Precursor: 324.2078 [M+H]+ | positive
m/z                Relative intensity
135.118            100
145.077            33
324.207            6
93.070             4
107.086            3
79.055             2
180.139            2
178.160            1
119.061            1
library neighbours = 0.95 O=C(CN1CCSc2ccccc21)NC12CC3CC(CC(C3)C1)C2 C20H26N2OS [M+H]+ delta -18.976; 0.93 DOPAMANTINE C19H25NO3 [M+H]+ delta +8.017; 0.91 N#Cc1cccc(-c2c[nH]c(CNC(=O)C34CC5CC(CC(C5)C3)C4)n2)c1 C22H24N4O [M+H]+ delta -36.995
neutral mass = 323.1998
formula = C20H25N3O
fragments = 145.077 C9H9N2+, 135.118 C10H15+, 93.070 C7H9+
smiles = c12ccccc1nc(C(C)NC(=O)C13CC4CC(CC(C4)C1)C3)[nH]2
instrument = Bruker timsTOF Pro 2
collision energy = 40 eV
ccs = 184.9
